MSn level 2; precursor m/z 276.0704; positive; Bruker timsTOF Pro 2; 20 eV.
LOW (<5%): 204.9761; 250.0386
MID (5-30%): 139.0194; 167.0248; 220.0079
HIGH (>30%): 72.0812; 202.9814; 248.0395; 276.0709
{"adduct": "[M+H]+", "formula": "C11H14FNO4S", "precursor_ion": "C11H15FNO4S+", "fragments": "248.0395 C9H11FNO4S+; 220.0079 C7H7FNO4S+; 202.9814 C7H4FO4S+; 139.0194 C7H4FO2+; 72.0812 C4H10N+", "groups": "carboxylic acid, sulfonamide, benzene ring, aryl fluoride", "smiles": "CCN(CC)S(=O)(=O)c1ccc(F)c(C(=O)O)c1"}
